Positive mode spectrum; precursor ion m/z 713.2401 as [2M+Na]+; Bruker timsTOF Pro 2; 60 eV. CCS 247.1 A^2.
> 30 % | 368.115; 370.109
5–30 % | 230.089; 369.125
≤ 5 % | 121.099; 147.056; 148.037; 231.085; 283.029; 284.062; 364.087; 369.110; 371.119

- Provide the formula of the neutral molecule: C18H20ClN3O2
- Total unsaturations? 10
- Proposed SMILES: O=C(CCCc1nc(C2CC2)no1)N1CCC1c1ccc(Cl)cc1
